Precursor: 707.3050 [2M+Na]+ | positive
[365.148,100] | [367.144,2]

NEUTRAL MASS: 342.1580
FORMULA: C19H22N2O4
INSTRUMENT: Bruker timsTOF Pro 2
COLLISION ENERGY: 20 eV
CCS: 272.2
